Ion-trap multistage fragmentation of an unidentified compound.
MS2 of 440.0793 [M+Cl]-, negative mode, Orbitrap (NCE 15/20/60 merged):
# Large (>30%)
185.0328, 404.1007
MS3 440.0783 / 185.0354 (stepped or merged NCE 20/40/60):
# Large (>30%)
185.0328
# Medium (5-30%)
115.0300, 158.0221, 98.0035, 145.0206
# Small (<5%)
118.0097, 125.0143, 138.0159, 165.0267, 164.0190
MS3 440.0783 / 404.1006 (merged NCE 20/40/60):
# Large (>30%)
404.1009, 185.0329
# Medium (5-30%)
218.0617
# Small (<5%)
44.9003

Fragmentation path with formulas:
C20H15ClF4N3O2-, minus C10H10ClF4N gives C10H5N2O2-
C20H15ClF4N3O2-, minus ClH gives C20H14F4N3O2-
1. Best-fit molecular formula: C20H15F4N3O2
2. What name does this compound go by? (R)-UT-155
3. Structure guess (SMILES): CC(O)(Cn1ccc2cc(F)ccc21)C(=O)Nc1ccc(C#N)c(C(F)(F)F)c1
